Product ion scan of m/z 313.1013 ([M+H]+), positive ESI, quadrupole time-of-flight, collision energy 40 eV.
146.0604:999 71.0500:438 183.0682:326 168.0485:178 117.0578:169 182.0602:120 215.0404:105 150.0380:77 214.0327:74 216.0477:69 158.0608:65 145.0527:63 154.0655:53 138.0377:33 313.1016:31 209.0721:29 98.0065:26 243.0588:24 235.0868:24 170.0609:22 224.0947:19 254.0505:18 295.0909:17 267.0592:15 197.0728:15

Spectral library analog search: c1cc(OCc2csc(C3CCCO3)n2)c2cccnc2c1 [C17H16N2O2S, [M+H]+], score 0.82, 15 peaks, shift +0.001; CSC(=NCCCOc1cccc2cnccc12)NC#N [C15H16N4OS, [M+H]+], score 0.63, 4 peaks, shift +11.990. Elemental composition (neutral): C17H16N2O2S. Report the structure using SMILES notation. c1cnc2ccc(OCc3csc(C4CCCO4)n3)cc2c1.
